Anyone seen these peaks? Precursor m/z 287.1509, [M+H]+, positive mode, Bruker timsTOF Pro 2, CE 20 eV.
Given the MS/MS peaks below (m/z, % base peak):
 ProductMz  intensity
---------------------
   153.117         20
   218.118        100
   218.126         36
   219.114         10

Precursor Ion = C15H19N4O2+
Fragments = 218.118 C13H16NO2+
Formula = C15H18N4O2
Smiles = O=C(Cc1ccccc1O)N1CCCC1Cn1ccnn1
